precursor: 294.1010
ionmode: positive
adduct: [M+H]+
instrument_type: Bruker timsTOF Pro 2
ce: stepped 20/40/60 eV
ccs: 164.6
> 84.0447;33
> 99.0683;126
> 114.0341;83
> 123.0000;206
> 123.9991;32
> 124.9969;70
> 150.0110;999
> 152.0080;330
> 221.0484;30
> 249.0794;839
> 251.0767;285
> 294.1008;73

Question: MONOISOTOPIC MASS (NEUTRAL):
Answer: 293.0931
Question: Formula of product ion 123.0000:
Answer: C7H4Cl+
Question: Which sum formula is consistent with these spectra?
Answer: C14H16ClN3O2
Question: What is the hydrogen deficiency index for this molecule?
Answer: 8
Question: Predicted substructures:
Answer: amide; tertiary amine; nitrile; benzene ring; morpholine; aryl chloride
Question: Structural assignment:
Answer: CC1OCCN(Cc2ccc(Cl)cc2C#N)C1C(N)=O
Question: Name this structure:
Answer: (2R,3S)-4-[(4-chloro-2-cyanophenyl)methyl]-2-methylmorpholine-3-carboxamide
